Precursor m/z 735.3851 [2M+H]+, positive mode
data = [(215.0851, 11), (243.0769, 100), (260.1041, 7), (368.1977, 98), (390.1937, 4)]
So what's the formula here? C21H25N3O3
Assigned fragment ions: 368.1977 C21H26N3O3+, 260.1041 C13H14N3O3+, 243.0769 C13H11N2O3+
Candidate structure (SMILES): CC1(C)CN(C(=O)Cn2c(=O)ccn(Cc3ccccc3)c2=O)C1C1CC1
Instrument: Bruker timsTOF Pro 2
CE: 40 eV
Collision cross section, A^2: 265.6
